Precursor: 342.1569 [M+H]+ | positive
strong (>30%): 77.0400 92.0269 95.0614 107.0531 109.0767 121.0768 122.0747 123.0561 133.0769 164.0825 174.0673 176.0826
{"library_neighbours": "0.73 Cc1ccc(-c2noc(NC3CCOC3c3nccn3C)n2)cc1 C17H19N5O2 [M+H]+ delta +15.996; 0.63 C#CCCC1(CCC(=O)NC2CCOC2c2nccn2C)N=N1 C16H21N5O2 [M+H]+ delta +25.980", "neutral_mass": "341.1488", "formula": "C17H19N5O3", "fragments": "176.0826 C9H10N3O+; 174.0673 C9H8N3O+; 164.0825 C8H10N3O+; 133.0769 C8H9N2+; 121.0768 C7H9N2+; 95.0614 C5H7N2+; 92.0269 C4H2N3+; 77.0400 C6H5+", "diagnostic_ions": "77.0400 = phenyl", "groups": "methoxy, benzene ring, imidazole", "smiles": "COc1cccc(-c2noc(NC3CCOC3c3nccn3C)n2)c1", "instrument": "Bruker timsTOF Pro 2", "collision_energy": "60 eV", "ccs": "180.4"}
